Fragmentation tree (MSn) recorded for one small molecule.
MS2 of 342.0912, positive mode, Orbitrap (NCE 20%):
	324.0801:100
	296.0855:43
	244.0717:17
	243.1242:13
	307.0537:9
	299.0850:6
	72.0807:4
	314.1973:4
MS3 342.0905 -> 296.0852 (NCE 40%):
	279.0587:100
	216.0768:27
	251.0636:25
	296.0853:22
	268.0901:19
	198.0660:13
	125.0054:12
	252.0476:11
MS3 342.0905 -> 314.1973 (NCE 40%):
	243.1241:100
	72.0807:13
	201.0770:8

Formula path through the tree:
C17H16N3O3S+ -(CH2O2)-> C16H14N3OS+
Adduct: [M+H]+
Formula: C17H15N3O3S
Smiles: O=C(Cc1cccs1)NCc1cccc(-n2ccc(C(=O)O)n2)c1
